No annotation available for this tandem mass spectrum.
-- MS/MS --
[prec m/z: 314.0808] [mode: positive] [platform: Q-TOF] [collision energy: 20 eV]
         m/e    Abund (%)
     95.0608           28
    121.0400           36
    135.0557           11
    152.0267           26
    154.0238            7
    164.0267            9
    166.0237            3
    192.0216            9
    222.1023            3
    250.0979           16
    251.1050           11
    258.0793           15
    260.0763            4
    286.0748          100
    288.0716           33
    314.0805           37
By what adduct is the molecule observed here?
[M+H]+
Deduce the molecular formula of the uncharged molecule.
C15H12ClN5O
Structural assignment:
Cc1c(C(=O)Nc2ccncc2)nnn1-c1ccccc1Cl
Putative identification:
1-(2-chlorophenyl)-5-methyl-N-(pyridin-4-yl)-1H-1,2,3-triazole-4-carboxamide
